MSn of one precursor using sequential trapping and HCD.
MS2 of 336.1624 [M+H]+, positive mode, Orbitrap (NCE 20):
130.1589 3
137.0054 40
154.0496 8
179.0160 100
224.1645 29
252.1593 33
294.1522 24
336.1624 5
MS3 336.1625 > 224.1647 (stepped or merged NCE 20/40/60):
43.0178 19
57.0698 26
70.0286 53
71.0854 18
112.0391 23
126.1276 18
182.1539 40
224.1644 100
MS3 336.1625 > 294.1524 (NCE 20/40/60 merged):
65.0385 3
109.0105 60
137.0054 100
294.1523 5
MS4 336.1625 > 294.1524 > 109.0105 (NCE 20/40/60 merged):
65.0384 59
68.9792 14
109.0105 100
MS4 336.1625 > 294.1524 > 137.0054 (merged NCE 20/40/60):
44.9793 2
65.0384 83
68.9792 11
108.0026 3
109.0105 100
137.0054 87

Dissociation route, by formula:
C18H26NO3S+ -(C5H4OS)-> C13H22NO2+
C18H26NO3S+ -(C2H2O)-> C16H24NO2S+ -(C10H19NO2)-> C6H5S+
C18H26NO3S+ -(C2H2O)-> C16H24NO2S+ -(C9H19NO)-> C7H5OS+
formula	C18H25NO3S
smiles	CCCCC(CC)CN1C(=O)C(O)=C(C(C)=O)C1c1cccs1
